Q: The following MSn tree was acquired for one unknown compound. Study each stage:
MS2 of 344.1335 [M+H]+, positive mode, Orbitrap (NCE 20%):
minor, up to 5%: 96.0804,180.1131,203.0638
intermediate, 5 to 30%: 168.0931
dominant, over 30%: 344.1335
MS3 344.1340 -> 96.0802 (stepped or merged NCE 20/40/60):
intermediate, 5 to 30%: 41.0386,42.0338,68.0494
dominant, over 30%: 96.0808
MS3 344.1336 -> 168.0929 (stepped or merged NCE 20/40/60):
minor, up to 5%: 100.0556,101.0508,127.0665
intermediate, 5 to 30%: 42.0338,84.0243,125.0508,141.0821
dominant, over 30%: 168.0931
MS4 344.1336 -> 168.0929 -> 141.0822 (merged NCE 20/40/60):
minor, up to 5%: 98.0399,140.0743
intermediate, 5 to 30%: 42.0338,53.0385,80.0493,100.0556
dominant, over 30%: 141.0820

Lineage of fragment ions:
C17H19FN5S+ -(C9H8N2S)-> C8H11FN3+ -(CHN)-> C7H10FN2+
Give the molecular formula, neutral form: C17H18FN5S. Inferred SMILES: Cc1nc(C)c(F)c(N2CCN(c3nc4ccccc4s3)CC2)n1.
